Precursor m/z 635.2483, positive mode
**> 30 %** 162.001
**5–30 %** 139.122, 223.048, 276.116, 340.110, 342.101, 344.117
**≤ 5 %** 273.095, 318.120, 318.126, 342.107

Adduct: [2M+H]+
Formula: C16H19N3O2S
Fragments: 276.116 C14H18N3OS+; 162.001 C8H4NOS+; 139.122 C8H15N2+
Rdbe: 9
Groups: amide, benzene ring, pyrrolidine, thiazole
Smiles: CC(=O)N1CCC(CN(C)C(=O)c2ccc3ncsc3c2)C1
Name: N-[(1-acetylpyrrolidin-3-yl)methyl]-N-methyl-1,3-benzothiazole-6-carboxamide
Instrument: Bruker timsTOF Pro 2
Collision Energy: 60 eV
Ccs: 244.0
